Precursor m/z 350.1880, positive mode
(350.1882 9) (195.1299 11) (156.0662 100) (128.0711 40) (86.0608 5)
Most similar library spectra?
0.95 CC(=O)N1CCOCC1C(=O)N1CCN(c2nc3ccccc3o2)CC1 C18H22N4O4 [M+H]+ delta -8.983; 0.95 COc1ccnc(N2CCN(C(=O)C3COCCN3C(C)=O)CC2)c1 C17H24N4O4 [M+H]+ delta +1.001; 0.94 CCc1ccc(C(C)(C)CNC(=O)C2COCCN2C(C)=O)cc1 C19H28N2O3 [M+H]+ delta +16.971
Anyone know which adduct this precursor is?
[M+H]+
Molecular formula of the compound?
C18H24FN3O3
Substructures:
amide; tertiary amine; benzene ring; piperazine; morpholine; aryl fluoride
Candidate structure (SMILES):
O=C(C)N1CCOCC1C(=O)N1CCN(Cc2cccc(F)c2)CC1
Instrument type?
Bruker timsTOF Pro 2
Energy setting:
20 eV
CCS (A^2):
176.8
